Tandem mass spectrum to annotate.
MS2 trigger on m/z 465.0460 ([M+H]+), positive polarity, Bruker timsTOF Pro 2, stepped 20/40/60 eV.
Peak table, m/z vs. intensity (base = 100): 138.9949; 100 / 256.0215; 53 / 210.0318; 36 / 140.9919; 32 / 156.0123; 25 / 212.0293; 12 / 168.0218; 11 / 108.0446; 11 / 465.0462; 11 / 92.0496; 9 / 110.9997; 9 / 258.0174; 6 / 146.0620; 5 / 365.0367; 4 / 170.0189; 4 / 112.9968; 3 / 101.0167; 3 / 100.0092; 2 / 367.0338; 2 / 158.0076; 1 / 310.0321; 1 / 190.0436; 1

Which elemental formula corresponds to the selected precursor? C19H18ClN4O4S2+
Annotate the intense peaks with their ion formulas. 210.0318 C10H9ClNO2+; 168.0218 C8H7ClNO+; 156.0123 C6H6NO2S+; 138.9949 C7H4ClO+; 110.9997 C6H4Cl+; 92.0496 C6H6N+
Which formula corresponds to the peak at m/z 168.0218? C8H7ClNO+
What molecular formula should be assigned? C19H17ClN4O4S2
Groups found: amide, aniline nitrogen, sulfonamide, benzene ring, thiazole, aryl chloride
Which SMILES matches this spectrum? O=C(CCNC(=O)c1ccc(Cl)cc1)Nc1ccc(S(=O)(=O)Nc2nccs2)cc1
